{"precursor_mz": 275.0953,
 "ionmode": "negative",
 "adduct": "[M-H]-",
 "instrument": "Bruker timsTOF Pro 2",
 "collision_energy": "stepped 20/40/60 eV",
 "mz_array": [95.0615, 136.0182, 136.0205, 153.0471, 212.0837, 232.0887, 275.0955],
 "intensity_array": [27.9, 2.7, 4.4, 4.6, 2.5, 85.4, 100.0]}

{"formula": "C13H13FN4O2", "name": "N-(3-carbamoyl-4-fluorophenyl)-1,5-dimethyl-1H-pyrazole-4-carboxamide", "smiles": "Cc1c(C(=O)Nc2ccc(F)c(C(N)=O)c2)cnn1C"}
